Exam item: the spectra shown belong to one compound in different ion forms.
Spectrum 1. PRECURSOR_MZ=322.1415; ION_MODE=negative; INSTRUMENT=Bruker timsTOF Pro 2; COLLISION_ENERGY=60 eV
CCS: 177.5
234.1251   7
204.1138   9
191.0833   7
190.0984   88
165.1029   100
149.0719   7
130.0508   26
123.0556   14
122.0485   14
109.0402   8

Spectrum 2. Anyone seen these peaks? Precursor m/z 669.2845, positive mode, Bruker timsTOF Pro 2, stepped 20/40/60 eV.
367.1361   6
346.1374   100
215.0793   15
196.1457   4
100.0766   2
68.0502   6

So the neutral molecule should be 323.1488 from 322.1415 as [M-H]-; 323.1476 from 669.2845 as [2M+Na]+.
Formula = C15H21N3O5
Fragments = from the [M-H]- precursor, 204.1138 C11H14N3O-; 190.0984 C10H12N3O-; 165.1029 C9H13N2O-; 130.0508 C5H8NO3-; 109.0402 C5H5N2O-
Smiles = Cc1nc(C(C)(C)C)[nH]c(=O)c1C(=O)N1CCOC(C(=O)O)C1
